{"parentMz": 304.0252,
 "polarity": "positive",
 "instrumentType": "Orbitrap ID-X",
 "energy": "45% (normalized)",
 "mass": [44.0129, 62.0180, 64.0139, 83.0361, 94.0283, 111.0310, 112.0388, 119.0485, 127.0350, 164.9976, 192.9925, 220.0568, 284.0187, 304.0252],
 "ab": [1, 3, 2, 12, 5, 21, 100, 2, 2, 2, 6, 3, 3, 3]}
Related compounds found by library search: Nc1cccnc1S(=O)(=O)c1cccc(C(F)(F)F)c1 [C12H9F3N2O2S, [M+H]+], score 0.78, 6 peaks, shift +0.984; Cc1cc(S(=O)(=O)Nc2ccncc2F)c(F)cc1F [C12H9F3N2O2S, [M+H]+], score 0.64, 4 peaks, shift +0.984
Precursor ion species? [M+H]+
Predicted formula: C12H8F3NO3S
Which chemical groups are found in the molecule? sulfone, benzene ring, pyridine, trifluoromethyl
Which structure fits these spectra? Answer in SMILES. O=S(=O)(c1cccc(C(F)(F)F)c1)c1ccc(O)cn1
